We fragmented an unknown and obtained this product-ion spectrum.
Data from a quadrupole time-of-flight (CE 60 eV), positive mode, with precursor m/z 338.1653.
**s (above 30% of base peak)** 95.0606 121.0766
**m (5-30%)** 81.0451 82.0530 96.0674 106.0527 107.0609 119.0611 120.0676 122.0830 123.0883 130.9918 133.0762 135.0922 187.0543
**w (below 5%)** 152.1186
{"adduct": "[M+H]+", "neutral_mass": "337.1572", "formula": "C15H23N5O2S", "rdbe": "7", "smiles": "CC(C)Cn1cnc(S(=O)(=O)NCC2CCc3nccn3C2)c1"}
